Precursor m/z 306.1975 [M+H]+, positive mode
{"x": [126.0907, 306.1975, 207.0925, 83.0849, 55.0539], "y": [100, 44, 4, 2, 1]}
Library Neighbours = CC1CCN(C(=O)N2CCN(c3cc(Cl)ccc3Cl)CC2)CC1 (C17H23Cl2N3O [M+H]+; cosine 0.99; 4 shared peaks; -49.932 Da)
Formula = C17H24FN3O
Precursor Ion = C17H25FN3O+
Smiles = CC1CCN(C(=O)N2CCN(c3ccc(F)cc3)CC2)CC1
Instrument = Orbitrap ID-X
Collision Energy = NCE 20
